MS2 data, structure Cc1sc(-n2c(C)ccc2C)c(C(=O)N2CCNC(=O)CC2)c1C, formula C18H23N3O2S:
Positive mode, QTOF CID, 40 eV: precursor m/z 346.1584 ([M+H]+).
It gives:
30-100%: 232.080 [C13H14NOS+] 217.056 [C12H11NOS+] 204.085 [C12H14NS+]
5-30%: 199.099 189.061 [C11H11NS+] 203.077 [C12H13NS+] 234.077 171.105
0-5%: 214.068 [C13H12NS+] 198.093 219.056 151.064 206.084 216.048 [C12H10NOS+] 126.038 [C6H8NS+] 170.096
Ion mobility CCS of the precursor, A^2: 172.7
